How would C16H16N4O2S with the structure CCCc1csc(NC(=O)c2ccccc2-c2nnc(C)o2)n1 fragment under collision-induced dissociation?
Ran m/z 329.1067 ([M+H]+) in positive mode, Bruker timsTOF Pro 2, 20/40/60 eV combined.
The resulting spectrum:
{90.0349 (18)(C6H4N+) 102.0347 (3)(C7H4N+) 105.0344 (13)(C7H5O+) 130.0300 (17)(C8H4NO+) 146.0246 (6) 160.0403 (5) 187.0514 (100)(C10H7N2O2+) 287.0970 (6)(C14H15N4OS+) 329.1075 (22)(C16H17N4O2S+)}
CCS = 175.8
